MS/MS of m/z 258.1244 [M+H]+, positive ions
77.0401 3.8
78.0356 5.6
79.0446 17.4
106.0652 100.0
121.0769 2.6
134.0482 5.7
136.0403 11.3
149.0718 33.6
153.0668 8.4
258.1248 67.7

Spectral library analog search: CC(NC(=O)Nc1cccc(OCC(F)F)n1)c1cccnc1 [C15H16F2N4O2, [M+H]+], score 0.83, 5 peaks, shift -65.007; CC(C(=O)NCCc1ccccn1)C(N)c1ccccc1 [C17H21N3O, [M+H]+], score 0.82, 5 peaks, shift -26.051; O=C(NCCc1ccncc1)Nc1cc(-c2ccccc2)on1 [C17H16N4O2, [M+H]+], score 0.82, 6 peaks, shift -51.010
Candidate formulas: C7H15N9S (0.0 ppm), C14H15N3O2 (+2.7 ppm), C13H20ClNO2 (-4.4 ppm), C8H17F2N3O4 (-6.2 ppm), C9H21FNO4P (-8.2 ppm); 16 CHNOPSFCl formulas within 10 ppm
Elemental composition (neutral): C14H15N3O2
Neutral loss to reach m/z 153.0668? C7H7N
Identify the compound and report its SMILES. CC(NC(=O)c1cc(C2CC2)on1)c1cccnc1
Instrument: Bruker timsTOF Pro 2
Energy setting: stepped 20/40/60 eV
Collision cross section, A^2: 168.1
